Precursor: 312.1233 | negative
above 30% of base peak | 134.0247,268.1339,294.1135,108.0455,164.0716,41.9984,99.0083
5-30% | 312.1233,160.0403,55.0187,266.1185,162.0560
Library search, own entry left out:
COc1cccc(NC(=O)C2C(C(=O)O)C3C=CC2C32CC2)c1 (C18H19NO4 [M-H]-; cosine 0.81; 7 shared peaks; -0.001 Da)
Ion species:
[M-H]-
Anyone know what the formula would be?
C18H19NO4
Report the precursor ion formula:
C18H18NO4-
Determine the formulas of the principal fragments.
294.1135 C18H16NO3-; 268.1339 C17H18NO2-; 164.0716 C9H10NO2-; 160.0403 C9H6NO2-; 134.0247 C7H4NO2-; 108.0455 C6H6NO-; 99.0083 C4H3O3-; 41.9984 CNO-
Losses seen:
H2O (water) to 294.1135; CO2 (carbon dioxide) to 268.1339
Resolved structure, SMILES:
O=C(O)CCC(=O)Nc1cccc(OCCc2ccccc2)c1
Which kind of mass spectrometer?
Orbitrap ID-X, MSn scans merged into one pseudo-MS2
Which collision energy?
stepped or merged NCE 20/30/40/60
